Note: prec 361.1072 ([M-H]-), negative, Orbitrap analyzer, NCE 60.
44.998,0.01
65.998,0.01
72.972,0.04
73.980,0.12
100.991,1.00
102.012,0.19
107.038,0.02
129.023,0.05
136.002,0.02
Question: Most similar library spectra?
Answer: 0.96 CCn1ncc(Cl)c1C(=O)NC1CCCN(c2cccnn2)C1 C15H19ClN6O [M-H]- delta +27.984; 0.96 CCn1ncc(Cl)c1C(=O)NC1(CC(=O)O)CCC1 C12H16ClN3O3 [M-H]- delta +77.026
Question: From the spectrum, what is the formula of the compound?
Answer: C17H19ClN4O3
Question: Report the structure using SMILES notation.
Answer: CCn1ncc(Cl)c1C(=O)Nc1ccc(C(=O)N2CCOCC2)cc1
Question: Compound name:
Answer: 4-chloro-1-ethyl-N-[4-(morpholin-4-ylcarbonyl)phenyl]-1H-pyrazole-5-carboxamide
